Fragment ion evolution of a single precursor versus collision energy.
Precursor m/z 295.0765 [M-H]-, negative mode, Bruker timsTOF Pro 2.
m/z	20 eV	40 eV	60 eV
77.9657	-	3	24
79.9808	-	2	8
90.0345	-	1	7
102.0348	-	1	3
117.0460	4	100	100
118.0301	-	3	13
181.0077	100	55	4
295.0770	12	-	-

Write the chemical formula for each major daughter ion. 181.0077 C7H5N2O2S-, 77.9657 NO2S-. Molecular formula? C13H16N2O4S. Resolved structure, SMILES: CCC(C)(CNS(=O)(=O)c1cccc(C#N)c1)C(=O)O.
